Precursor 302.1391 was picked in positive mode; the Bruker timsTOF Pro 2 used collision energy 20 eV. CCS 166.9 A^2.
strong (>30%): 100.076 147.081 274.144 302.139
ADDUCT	[M+H-NH3]+
NEUTRAL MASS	318.1580
CANDIDATE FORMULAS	C17H22N2O4 (+1.3 ppm), C11H23N6O3P (+4.5 ppm), C17H22F4O (-7.2 ppm), C7H21ClF2N10 (-7.4 ppm); 33 CHNOPSFCl formulas within 10 ppm
FORMULA	C17H22N2O4
NAME	(2R,3S)-4-(6-methoxy-2,3-dihydro-1H-indene-1-carbonyl)-2-methylmorpholine-3-carboxamide
SMILES	COc1ccc2c(c1)C(C(=O)N1CCOC(C)C1C(N)=O)CC2
